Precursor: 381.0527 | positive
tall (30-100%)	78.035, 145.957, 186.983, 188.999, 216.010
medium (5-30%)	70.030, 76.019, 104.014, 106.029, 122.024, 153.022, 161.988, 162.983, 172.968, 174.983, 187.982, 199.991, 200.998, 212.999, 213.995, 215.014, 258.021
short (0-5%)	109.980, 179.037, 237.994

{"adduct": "[M+H]+", "formula": "C16H14Cl2N4O3", "fragments": "216.010 C8H8Cl2N3+; 188.999 C7H7Cl2N2+; 186.983 C7H5Cl2N2+; 145.957 C5H2Cl2N+; 78.035 C5H4N+", "smiles": "O=C(O)c1ccc(C(=O)N2CCN(c3ncc(Cl)cc3Cl)CC2)cn1", "name": "5-[4-(3,5-dichloropyridin-2-yl)piperazine-1-carbonyl]pyridine-2-carboxylic acid", "instrument": "Bruker timsTOF Pro 2", "collision_energy": "60 eV", "ccs": "193.4"}
